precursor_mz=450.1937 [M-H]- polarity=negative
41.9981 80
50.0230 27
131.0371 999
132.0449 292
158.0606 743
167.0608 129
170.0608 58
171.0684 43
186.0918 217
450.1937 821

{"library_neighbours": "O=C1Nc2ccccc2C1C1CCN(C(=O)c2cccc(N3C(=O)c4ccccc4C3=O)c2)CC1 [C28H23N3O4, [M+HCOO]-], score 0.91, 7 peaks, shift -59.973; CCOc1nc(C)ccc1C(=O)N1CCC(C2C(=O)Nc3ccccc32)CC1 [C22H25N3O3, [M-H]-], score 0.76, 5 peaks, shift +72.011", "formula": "C27H25N5O2", "fragments": "186.0918 C12H12NO-, 171.0684 C9H7N4-, 170.0608 C11H8NO-, 167.0608 C11H7N2-, 158.0606 C10H8NO-, 132.0449 C8H6NO-, 41.9981 CNO-", "smiles": "c1cccc2c1C(C1CCN(C(=O)c3ccc4c(C)nn(-c5ccccc5)c4n3)CC1)C(=O)N2", "instrument": "Orbitrap ID-X", "collision_energy": "NCE 20/60 merged"}
